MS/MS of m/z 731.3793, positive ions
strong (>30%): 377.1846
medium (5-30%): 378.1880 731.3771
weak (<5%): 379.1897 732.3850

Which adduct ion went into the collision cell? [2M+Na]+
Neutral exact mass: 354.1943
Predicted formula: C21H26N2O3
Top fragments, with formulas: 377.1846 C21H26N2NaO3+
Index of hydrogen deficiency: 10
Instrument: Bruker timsTOF Pro 2
Which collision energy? 20 eV
CCS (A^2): 279.9
